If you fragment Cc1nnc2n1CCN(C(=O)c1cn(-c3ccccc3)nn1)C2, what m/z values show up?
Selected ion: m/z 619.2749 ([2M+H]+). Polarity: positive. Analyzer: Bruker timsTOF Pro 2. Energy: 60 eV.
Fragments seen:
above 30% of base peak: 137.0829 / 139.0989 / 144.0449 / 146.0605 / 240.1254 / 310.1422. 5-30%: 96.0560 / 116.0504 / 130.0657 / 158.0842 / 165.0769 / 171.0926 / 185.0718 / 187.0868 / 189.0782 / 199.0873 / 282.1353.
